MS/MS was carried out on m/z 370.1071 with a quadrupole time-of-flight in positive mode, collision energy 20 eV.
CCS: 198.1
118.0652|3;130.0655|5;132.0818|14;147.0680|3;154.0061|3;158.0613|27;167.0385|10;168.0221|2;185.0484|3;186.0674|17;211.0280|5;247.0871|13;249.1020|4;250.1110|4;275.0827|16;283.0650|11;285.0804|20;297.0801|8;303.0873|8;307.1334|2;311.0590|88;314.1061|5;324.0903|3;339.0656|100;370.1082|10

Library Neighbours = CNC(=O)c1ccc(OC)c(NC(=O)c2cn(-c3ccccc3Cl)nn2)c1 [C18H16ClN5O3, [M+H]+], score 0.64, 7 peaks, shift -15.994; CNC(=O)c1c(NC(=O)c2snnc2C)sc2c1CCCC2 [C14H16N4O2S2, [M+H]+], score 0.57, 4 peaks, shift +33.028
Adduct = [M+H]+
Candidate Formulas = C18H16ClN5O2 (+1.5 ppm), C12H17F6NO5 (-3.4 ppm), C13H24ClF4NS2 (+6.3 ppm), C18H21ClFNO2S (+8.9 ppm); 120 CHNOPSFCl formulas within 10 ppm
Formula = C18H16ClN5O2
Fragments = 339.0656 C17H12ClN4O2+, 303.0873 C17H11N4O2+, 167.0385 C8H8ClN2+
Neutral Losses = CH5N (methylamine) to 339.0656
Smiles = CNC(=O)c1ccc(Cl)c(NC(=O)c2cn(-c3cccc(C)c3)nn2)c1
Name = N-[2-chloro-5-(methylcarbamoyl)phenyl]-1-(3-methylphenyl)-1H-1,2,3-triazole-4-carboxamide
